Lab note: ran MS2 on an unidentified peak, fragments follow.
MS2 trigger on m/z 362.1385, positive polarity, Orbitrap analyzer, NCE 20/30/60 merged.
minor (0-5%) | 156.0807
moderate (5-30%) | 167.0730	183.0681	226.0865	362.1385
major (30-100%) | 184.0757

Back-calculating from [M+H]+, 362.1385 - 1.0073 yields a neutral mass of 361.1312 Da.
For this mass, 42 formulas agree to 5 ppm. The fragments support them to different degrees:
C22H19NO4 -0.5 ppm, 100%
C17H20ClN5O2 +1.9 ppm, 100%
C16H20N5O3P +2.3 ppm, 100%
C15H19N7O2S -2.4 ppm, 100%
Rather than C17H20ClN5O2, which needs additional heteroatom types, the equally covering C22H19NO4 is selected (-0.5 ppm, RDBE 14).
Product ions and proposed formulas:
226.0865 C14H12NO2+, loss of C8H8O2
184.0757 C12H10NO+, loss of C10H10O3
183.0681 C12H9NO+, loss of C10H11O3
167.0730 C12H9N+, loss of C10H11O4
Molecule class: Benzene and substituted derivatives / Diphenylmethanes
This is bisacodyl (C22H19NO4): CC(=O)Oc1ccc(C(c2ccc(OC(C)=O)cc2)c2ccccn2)cc1
